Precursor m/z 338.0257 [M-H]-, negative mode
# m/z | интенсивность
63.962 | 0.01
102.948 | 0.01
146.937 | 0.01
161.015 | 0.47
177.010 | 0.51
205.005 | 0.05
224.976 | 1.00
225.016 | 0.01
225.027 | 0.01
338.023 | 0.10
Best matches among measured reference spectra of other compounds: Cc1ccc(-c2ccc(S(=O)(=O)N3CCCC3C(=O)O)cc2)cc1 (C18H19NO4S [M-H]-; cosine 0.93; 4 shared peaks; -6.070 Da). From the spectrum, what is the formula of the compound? C15H14ClNO4S. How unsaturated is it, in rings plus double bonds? 9. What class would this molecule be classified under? Naphthalenes / Naphthalene sulfonic acids and derivatives. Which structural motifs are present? carboxylic acid; sulfonamide; benzene ring; pyrrolidine; aryl chloride. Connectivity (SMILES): O=C(O)C1CCCN1S(=O)(=O)c1cccc2cccc(Cl)c12. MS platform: Orbitrap ID-X, MSn scans merged into one pseudo-MS2. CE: merged NCE 20/30/40/60.
